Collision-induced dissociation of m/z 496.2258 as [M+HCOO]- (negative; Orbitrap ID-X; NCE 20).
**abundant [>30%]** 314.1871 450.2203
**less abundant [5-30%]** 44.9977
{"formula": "C26H30FN3O3", "fragments": "450.2203 C26H29FN3O3-, 314.1871 C18H24N3O2-", "smiles": "O=C(NC(CN1CCCC1=O)c1ccccc1)C1CCCN(C(=O)Cc2ccc(F)cc2)C1"}
